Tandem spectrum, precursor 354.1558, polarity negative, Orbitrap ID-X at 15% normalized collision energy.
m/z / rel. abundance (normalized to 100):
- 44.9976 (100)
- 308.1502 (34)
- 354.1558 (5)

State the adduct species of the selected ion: [M+HCOO]-
Formula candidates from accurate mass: C16H23NO5 (-0.1 ppm), C14H25F2NO2S (+0.6 ppm), C13H24FNO6 (-3.8 ppm); 12 CHNOPSFCl formulas within 5 ppm
Neutral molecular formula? C16H23NO5
What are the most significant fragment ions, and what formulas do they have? 308.1502 C16H22NO5-
Substructures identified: amide; alcohol; methoxy; benzene ring
Propose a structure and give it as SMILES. O1CCC(O)(CNC(=O)Cc2ccc(OC)c(OC)c2)CC1
